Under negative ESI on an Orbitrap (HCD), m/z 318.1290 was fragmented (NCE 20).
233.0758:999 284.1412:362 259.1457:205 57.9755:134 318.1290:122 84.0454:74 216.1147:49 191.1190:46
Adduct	[M-H]-
Formula	C16H21N3O2S
Precursor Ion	C16H20N3O2S-
Name	N-tert-butyl-4-{[(cyclopropylcarbonyl)carbamothioyl]amino}benzamide
Smiles	CC(C)(C)NC(=O)c1ccc(NC(=S)NC(=O)C2CC2)cc1
